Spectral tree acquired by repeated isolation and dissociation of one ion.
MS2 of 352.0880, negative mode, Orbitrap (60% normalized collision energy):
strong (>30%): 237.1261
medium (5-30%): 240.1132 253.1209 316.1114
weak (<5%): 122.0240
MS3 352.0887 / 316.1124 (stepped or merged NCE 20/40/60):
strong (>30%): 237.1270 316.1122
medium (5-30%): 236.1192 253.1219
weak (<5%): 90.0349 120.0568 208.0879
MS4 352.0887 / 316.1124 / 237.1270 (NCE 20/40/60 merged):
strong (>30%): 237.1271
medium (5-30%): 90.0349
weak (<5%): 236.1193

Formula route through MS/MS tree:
C16H19ClN3O2S-, minus ClH gives C16H18N3O2S-, minus CH3O2S gives C15H15N3-
Question: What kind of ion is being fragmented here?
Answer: [M+Cl]-
Question: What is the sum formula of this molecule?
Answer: C16H19N3O2S
Question: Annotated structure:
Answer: CCc1cc(Nc2ccc(S(C)(=O)=O)cc2)nc(C2CC2)n1
